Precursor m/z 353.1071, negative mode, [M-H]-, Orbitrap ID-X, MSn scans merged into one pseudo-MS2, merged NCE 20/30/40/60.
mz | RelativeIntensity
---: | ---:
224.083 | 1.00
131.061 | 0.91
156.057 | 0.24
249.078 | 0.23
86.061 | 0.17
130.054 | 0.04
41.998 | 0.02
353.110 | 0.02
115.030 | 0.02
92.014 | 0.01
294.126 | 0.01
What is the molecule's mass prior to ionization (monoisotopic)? 354.1150
Identify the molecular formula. C18H18N4O2S
Main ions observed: 224.083 C13H10N3O-; 86.061 C4H8NO-
Structure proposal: Cc1cc(-c2nc3ncccc3o2)ccc1NC(=S)NC(=O)C(C)C
